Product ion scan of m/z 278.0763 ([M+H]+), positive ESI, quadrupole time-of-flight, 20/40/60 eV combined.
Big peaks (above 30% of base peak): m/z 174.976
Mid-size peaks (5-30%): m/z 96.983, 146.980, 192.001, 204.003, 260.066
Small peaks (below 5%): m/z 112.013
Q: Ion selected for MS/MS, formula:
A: C12H15ClF2NO2+
Q: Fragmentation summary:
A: 260.066 C12H13ClF2NO+; 204.003 C8H5ClF2NO+; 174.976 C7H2ClF2O+; 146.980 C6H2ClF2+; 112.013 C6H2F2+
Q: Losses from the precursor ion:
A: H2O (water) to 260.066
Q: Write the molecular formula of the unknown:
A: C12H14ClF2NO2
Q: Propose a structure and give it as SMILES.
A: OC(CC)CCNC(=O)c1cc(F)c(Cl)cc1F
